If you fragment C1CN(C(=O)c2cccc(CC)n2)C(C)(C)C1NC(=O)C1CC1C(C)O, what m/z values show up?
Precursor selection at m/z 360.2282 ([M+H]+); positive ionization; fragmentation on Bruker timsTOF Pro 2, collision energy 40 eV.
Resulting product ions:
m/z  intensidad  asignación
79.054  19  C6H7+
81.070  32  C6H9+
85.065  11  C5H9O+
95.049  9  C6H7O+
98.097  99  C6H12N+
106.065  100  C7H8N+
113.060  6  C6H9O2+
124.077  4  C7H10NO+
133.076  6  C8H9N2+
134.060  77  C8H8NO+
135.044  3  C8H7O2+
138.092  3  C8H12NO+
151.087  36  C8H11N2O+
163.087  81  C9H11N2O+
192.138  10  C12H18NO+
210.149  3  C12H20NO2+
213.138  12  C14H17N2+
230.166  18  C14H20N3+
231.153  15
